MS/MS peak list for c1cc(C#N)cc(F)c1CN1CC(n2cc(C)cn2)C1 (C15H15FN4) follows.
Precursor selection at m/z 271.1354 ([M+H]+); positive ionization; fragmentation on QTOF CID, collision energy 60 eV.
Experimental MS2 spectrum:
abundant (> 30 %) at m/z 134.0406 / 107.0294.
less abundant (5–30 %) at m/z 108.0246 / 83.0292.
low abundance (≤ 5 %) at m/z 95.0604 / 81.0131 / 114.0344.
